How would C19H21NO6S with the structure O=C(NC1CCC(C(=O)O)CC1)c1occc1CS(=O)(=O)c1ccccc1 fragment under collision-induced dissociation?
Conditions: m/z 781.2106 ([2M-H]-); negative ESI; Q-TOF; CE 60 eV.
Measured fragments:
productMz <- c(390.1016, 168.0664, 141.0018, 125.0619)
intensity <- c(100, 22, 30, 3)
